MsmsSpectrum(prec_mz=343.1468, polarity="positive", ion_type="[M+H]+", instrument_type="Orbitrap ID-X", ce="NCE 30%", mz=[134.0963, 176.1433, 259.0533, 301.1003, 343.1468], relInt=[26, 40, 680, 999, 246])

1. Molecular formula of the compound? C19H22N2O2S
2. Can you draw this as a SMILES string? c12ccccc1S(=O)(=O)N=C2Nc1c(C(C)C)cccc1C(C)C
